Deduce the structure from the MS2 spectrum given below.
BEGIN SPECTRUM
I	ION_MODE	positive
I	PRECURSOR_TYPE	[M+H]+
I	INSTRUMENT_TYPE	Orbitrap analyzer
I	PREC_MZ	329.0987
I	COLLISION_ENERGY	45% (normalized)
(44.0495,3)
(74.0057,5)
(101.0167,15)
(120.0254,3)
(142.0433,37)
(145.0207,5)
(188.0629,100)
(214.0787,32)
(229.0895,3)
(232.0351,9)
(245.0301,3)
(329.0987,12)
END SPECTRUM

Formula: C12H14F2N6OS
Smiles: Cc1nsc(N2CCN(c3nc(C(F)F)cc(=O)[nH]3)CC2)n1
